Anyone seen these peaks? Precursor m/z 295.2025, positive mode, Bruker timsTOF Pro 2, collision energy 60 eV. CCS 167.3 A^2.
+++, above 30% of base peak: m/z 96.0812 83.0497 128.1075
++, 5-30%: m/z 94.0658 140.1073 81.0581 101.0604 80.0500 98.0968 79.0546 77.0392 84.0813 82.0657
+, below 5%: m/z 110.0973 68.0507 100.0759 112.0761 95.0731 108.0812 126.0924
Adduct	[M+H]+
Formula	C16H26N2O3
Smiles	CCC(=O)N1CCOC2(CCN(C(=O)C3CC3C)CC2)C1
Name	1-{9-[(1S,2S)-2-methylcyclopropanecarbonyl]-1-oxa-4,9-diazaspiro[5.5]undecan-4-yl}propan-1-one
